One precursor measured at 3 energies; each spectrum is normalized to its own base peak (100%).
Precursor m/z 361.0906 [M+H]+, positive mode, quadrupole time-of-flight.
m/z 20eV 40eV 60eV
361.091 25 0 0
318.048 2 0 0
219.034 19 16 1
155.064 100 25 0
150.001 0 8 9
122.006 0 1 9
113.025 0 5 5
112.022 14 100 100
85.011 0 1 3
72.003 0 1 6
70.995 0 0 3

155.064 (C7H11N2S+) dominates at low energy and 112.022 (C5H6NS+) at high energy.
Which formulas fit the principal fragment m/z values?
219.034 C9H7N4OS+, 155.064 C7H11N2S+, 112.022 C5H6NS+
Molecular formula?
C15H16N6OS2
Please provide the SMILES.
n1(C)c(=O)c2sccc2n2c(CN(C)Cc3nc(C)cs3)nnc12
